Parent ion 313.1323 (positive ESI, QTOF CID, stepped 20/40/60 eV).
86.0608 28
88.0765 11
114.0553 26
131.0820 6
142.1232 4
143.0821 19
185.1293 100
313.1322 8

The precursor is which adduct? [M+H]+
Candidate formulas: C11H22FN2O5P (0.0 ppm), C15H21ClN2O3 (+3.1 ppm), C11H19F3N4OS (+5.9 ppm), C9H20N4O8 (-9.9 ppm); 43 CHNOPSFCl formulas within 10 ppm
Formula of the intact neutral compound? C15H21ClN2O3
Give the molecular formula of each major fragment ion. 185.1293 C9H17N2O2+, 143.0821 C6H11N2O2+, 131.0820 C5H11N2O2+, 114.0553 C5H8NO2+, 88.0765 C4H10NO+, 86.0608 C4H8NO+
What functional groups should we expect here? urea; benzene ring; aryl chloride
Molecular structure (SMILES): CCC(CNC(=O)N1CCCCO1)Oc1ccccc1Cl
